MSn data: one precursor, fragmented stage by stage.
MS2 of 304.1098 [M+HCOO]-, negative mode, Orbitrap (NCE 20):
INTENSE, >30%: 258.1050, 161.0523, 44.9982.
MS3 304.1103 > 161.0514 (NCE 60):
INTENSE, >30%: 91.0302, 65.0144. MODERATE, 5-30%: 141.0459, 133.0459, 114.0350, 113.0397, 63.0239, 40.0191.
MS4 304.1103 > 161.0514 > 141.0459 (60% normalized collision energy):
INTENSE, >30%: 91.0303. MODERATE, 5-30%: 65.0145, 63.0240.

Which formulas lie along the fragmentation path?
C15H15FN3O3- -(C6H9NO3)-> C9H6FN2- -(FH)-> C9H5N2-
Formula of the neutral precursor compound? C14H14FN3O. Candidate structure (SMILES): O=C(NCC1CC1)c1cc(-c2ccn[nH]2)ccc1F.
